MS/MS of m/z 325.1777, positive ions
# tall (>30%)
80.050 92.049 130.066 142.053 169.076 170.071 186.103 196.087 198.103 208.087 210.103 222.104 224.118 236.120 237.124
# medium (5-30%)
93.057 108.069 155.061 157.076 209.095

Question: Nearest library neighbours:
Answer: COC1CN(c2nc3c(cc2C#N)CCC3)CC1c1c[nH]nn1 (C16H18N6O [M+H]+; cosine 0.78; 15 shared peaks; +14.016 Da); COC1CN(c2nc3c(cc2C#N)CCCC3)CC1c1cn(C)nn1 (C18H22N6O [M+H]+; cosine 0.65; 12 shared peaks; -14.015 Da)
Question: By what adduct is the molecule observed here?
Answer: [M+H]+
Question: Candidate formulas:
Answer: C17H20N6O (+1.7 ppm), C13H25FN2O6 (+2.3 ppm), C19H26F2S (-5.9 ppm), C13H26ClFN4O2 (-7.4 ppm), C10H25N6O4P (+9.0 ppm); 34 CHNOPSFCl formulas within 10 ppm
Question: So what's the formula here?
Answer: C17H20N6O
Question: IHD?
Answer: 11
Question: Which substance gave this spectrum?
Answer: 2-[(3S,4S)-3-methoxy-4-(1H-1,2,3-triazol-4-yl)pyrrolidin-1-yl]-5,6,7,8-tetrahydroquinoline-3-carbonitrile
Question: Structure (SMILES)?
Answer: COC1CN(c2nc3c(cc2C#N)CCCC3)CC1c1c[nH]nn1
Question: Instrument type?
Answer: Bruker timsTOF Pro 2
Question: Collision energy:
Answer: 60 eV
Question: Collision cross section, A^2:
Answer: 176.9
